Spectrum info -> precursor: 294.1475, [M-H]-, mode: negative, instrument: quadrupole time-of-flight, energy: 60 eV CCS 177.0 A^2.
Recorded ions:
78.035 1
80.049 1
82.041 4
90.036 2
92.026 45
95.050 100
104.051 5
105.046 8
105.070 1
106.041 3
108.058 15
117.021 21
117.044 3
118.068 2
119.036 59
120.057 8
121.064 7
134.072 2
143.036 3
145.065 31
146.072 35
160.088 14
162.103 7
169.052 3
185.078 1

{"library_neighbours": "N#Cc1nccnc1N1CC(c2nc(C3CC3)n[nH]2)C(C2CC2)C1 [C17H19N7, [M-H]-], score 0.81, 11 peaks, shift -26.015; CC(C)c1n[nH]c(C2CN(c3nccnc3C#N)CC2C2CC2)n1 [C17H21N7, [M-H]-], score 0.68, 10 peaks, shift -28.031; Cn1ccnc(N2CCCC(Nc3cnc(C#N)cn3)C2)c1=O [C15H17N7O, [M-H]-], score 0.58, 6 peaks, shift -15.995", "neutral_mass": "295.1545", "candidate_formulas": "C15H17N7 (+0.8 ppm), C14H21F4NO (-3.9 ppm), C11H25N3O4S (-6.1 ppm), C15H22FN3S (+9.9 ppm); 21 CHNOPSFCl formulas within 10 ppm", "formula": "C15H17N7", "fragments": "146.072 C8H8N3-; 145.065 C8H7N3-; 119.036 C5H3N4-; 95.050 C4H5N3-; 92.026 C4H2N3-", "rdbe": "11", "smiles": "C1(C2CC2)CN(c2ccnc(C#N)n2)CC1c1nc(C)n[nH]1", "name": "rac-4-[(3R,4R)-3-cyclopropyl-4-(3-methyl-1H-1,2,4-triazol-5-yl)pyrrolidin-1-yl]pyrimidine-2-carbonitrile"}
